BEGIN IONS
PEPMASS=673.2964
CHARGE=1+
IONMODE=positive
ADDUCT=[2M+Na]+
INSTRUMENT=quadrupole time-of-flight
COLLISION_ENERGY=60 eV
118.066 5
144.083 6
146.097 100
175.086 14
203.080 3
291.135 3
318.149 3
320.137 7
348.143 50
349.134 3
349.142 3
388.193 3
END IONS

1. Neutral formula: C17H19N5O2
2. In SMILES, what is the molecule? CCC1(Cn2cc(-c3nc(-c4ccc(C)cc4)no3)nn2)COC1
